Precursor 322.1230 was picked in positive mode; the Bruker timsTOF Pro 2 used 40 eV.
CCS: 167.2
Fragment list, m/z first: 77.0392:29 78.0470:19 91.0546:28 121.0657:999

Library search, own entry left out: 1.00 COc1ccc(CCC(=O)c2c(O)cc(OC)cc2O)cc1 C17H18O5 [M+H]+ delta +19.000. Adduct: [M+H]+. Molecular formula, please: C15H19N3O3S. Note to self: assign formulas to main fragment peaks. 121.0657 C8H9O+. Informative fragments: 121.0657 = methoxybenzyl; 91.0546 = benzyl/tropylium; 77.0392 = phenyl. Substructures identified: methoxy, sulfonamide, benzene ring, imidazole. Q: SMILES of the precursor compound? COc1ccc(CNS(=O)(=O)c2cn3c(n2)CCCC3)cc1. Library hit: N-[(4-methoxyphenyl)methyl]-5H,6H,7H,8H-imidazo[1,2-a]pyridine-2-sulfonamide.
